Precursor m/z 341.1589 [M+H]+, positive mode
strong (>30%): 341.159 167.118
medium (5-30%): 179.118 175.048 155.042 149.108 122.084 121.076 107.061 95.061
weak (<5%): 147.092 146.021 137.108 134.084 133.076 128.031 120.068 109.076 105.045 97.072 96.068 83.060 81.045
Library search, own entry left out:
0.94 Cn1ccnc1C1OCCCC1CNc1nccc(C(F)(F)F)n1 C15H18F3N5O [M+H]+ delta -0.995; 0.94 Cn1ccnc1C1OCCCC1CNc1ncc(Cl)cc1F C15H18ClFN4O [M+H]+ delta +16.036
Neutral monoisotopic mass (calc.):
340.1511
Which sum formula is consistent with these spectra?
C16H19F3N4O
Which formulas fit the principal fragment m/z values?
179.118 C10H15N2O+; 175.048 C7H6F3N2+; 167.118 C9H15N2O+; 155.042 C7H5F2N2+; 149.108 C9H13N2+; 122.084 C7H10N2+; 121.076 C7H9N2+; 107.061 C6H7N2+
Inferred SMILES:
Cn1ccnc1C1OCCCC1CNc1cccc(C(F)(F)F)n1
What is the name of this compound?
N-{[(2R,3S)-2-(1-methyl-1H-imidazol-2-yl)oxan-3-yl]methyl}-6-(trifluoromethyl)pyridin-2-amine
MS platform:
Bruker timsTOF Pro 2
Collision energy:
stepped 20/40/60 eV
CCS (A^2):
168.2
